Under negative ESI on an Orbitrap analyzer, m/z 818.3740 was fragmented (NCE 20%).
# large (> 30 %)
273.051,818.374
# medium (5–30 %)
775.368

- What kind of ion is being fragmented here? [M-H]-
- Formula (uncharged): C42H49N11O7
- Can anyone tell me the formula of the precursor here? C42H48N11O7-
- Give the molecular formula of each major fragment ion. 775.368 C41H47N10O6-; 273.051 C13H9N2O5-
- What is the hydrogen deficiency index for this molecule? 24
- Identify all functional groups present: amide, imide, tertiary amine, benzene ring, pyridine, piperazine, pyrimidine
- Structure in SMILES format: c12cnc(Nc3ccc(N4CCN(CCCCNC(=O)COc5cccc6c5C(=O)N(C5CCC(=O)NC5=O)C6=O)CC4)cn3)nc1n(C1CCCC1)c(C(=O)N(C)C)c2
- Compound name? BSJ-04-132
